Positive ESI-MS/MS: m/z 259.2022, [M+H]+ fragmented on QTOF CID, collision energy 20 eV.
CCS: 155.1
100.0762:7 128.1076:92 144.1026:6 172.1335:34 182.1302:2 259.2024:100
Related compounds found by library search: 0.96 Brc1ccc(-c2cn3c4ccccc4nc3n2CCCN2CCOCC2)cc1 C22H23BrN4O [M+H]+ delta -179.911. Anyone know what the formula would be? C13H26N2O3. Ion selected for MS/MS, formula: C13H27N2O3+. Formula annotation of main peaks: 172.1335 C9H18NO2+, 144.1026 C7H14NO2+, 128.1076 C7H14NO+, 100.0762 C5H10NO+. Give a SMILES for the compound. COC1CC(CO)N(CCCN2CCOCC2)C1.
